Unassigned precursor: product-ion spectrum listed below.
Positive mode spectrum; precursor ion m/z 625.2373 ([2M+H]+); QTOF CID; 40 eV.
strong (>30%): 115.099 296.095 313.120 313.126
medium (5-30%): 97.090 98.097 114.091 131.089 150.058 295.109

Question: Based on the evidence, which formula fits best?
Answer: C14H20N2O4S
Question: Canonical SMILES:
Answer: O=S(=O)(c1ccc(C)c(C(N)=O)c1)N1CC(C)OC(C)C1
